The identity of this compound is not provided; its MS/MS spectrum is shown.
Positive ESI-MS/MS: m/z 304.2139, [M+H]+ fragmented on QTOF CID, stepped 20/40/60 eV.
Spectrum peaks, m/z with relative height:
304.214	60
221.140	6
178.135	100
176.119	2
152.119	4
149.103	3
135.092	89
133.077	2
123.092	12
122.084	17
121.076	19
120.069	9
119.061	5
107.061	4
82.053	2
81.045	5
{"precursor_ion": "C16H26N5O+", "formula": "C16H25N5O", "smiles": "CC(NCC1CCCn2ccnc21)c1nc(C(C)(C)C)no1"}
